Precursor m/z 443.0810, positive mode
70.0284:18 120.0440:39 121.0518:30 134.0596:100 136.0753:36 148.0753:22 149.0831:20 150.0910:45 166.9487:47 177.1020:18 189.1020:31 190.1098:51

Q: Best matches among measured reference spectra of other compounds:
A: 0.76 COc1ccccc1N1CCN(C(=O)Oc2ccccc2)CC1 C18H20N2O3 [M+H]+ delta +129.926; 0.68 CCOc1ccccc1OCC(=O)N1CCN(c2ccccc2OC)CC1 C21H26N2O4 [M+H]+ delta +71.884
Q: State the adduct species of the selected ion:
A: [M+H]+
Q: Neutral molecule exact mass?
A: 442.0753
Q: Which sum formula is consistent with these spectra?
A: C19H19BrN6O2
Q: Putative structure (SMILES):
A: COc1ccccc1N1CCN(C(=O)c2nnn(-c3ccc(Br)cc3)n2)CC1
Q: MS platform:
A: Orbitrap ID-X
Q: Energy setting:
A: 60% (normalized)
